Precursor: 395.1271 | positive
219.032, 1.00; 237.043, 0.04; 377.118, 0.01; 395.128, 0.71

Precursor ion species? [M+H]+
Which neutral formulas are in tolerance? C21H19ClN4O2 (+0.4 ppm), C13H17F3N6O5 (-3.6 ppm), C21H21F3O2S (-4.1 ppm); 174 CHNOPSFCl formulas within 10 ppm
Chemical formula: C21H19ClN4O2
Putative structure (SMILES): Cc1cc(C(=O)Nc2ccc3c(c2)C(=O)N(C)CC3)nn1-c1cccc(Cl)c1
Instrument: Bruker timsTOF Pro 2
Which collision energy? 20 eV
Collision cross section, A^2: 206.2
